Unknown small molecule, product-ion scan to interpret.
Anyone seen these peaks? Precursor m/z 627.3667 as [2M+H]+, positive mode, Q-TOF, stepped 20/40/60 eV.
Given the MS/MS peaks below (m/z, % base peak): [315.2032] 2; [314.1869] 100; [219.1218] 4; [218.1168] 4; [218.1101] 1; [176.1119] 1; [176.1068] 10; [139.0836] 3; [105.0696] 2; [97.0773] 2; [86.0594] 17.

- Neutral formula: C18H23N3O2
- Structure, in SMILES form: Cc1ccccc1CC(=O)N1CCOCC1c1c(C)n[nH]c1C
